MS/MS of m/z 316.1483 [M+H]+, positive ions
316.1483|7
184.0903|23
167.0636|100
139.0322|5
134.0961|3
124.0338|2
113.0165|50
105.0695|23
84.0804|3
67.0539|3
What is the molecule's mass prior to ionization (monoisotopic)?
315.1405
Predicted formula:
C17H21N3OS
Structure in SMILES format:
Cc1cccc(CC(=O)NCC2CCCN2c2nccs2)c1
Instrument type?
Orbitrap ID-X
CE:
NCE 45
